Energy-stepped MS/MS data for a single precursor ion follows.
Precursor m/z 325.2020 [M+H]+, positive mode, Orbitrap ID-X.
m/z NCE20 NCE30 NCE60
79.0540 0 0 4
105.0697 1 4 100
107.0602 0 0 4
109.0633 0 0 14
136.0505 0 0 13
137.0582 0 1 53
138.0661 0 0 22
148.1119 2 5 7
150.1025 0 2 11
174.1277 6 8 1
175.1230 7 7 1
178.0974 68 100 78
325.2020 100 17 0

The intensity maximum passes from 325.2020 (C19H25N4O+) at low energy to 105.0697 (C8H9+) at high energy.
{"formula": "C19H24N4O", "smiles": "c1(N2CCN(CCc3ccccc3)CC2)nccn(C2CC2)c1=O"}
